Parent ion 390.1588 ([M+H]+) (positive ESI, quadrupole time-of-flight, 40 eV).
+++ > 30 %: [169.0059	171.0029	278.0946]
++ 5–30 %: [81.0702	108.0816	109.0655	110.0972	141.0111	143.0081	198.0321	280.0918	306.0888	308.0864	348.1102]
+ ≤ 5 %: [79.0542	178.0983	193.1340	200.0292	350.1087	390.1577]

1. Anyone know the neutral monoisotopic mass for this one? 389.1506
2. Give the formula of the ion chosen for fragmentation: C20H25ClN3O3+
3. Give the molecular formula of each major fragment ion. 278.0946 C15H17ClNO2+, 169.0059 C8H6ClO2+, 141.0111 C7H6ClO+, 110.0972 C7H12N+, 81.0702 C6H9+
4. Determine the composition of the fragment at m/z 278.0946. C15H17ClNO2+
5. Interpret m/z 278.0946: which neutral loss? C5H8N2O
6. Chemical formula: C20H24ClN3O3
7. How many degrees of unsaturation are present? 10
8. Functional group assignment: carboxylic acid; tertiary amine; benzene ring; pyrrolidine; aryl chloride
9. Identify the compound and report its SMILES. CC(C)c1noc(C23CCCC2CN(Cc2ccc(C(=O)O)c(Cl)c2)C3)n1
